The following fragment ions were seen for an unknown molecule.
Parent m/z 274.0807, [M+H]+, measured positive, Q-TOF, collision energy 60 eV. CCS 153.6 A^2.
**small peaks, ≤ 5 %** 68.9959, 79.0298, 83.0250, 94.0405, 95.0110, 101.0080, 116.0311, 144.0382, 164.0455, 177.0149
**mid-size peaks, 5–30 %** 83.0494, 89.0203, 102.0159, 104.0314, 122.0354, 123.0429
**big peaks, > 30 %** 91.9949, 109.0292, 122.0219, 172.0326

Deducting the [M+H]+ adduct from the precursor gives 274.0807 - 1.0073 = 273.0734 Da.
Within 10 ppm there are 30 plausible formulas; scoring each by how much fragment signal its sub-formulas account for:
C12H14F2NO2P +1.5 ppm, 98%
C8H12ClN7O2 -2.5 ppm, 90%
C11H10F3N3O2 +3.3 ppm, 99%
C9H7N9O2 +4.2 ppm, 91%
C8H11N5O6 +9.1 ppm, 89%
Fragment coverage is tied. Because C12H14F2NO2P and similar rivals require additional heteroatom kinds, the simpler C11H10F3N3O2 is chosen (+3.3 ppm; RDBE 7).
Interpreting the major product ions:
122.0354 C5H4N3O+, loss of C6H7F3O
116.0311 C5H4F2N+, loss of C6H7FN2O2
109.0292 C6H5O2+, loss of C5H6F3N3
94.0405 C4H4N3+, loss of C7H7F3O2
83.0494 C5H7O+, loss of C6H4F3N3O
Everything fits 2-methyl-N-[1-methyl-5-(trifluoromethyl)-1H-pyrazol-3-yl]furan-3-carboxamide, C11H10F3N3O2, SMILES Cc1occc1C(=O)Nc1cc(C(F)(F)F)n(C)n1.
